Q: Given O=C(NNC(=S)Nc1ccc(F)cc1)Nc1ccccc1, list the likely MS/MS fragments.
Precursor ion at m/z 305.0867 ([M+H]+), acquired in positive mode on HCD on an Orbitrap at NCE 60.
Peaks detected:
# m/z  height
154.0119  43
136.0429  13
135.0551  6
127.0010  9
112.0554  33
111.0476  14
110.0398  25
96.0367  9
94.0648  100
93.0570  10
91.0539  14
75.0008  16
